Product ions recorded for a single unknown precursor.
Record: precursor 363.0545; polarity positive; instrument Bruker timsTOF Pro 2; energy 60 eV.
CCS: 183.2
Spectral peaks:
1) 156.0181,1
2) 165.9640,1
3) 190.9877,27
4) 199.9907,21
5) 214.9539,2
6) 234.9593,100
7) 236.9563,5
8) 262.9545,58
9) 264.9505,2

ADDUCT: [M+H]+
FORMULA: C15H14ClF3N2OS
SMILES: NCC1CCN(C(=O)c2sc3cc(C(F)(F)F)ccc3c2Cl)C1
NAME: 1-{1-[3-chloro-6-(trifluoromethyl)-1-benzothiophene-2-carbonyl]pyrrolidin-3-yl}methanamine
